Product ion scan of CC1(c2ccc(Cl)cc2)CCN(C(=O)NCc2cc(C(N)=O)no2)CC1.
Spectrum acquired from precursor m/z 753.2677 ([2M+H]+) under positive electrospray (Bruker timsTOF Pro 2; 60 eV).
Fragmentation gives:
dominant (30-100%): m/z 210.1059; 236.0846
intermediate (5-30%): m/z 125.0348; 151.0311; 193.0781
minor (0-5%): m/z 194.0716; 208.0527
CCS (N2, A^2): 257.9
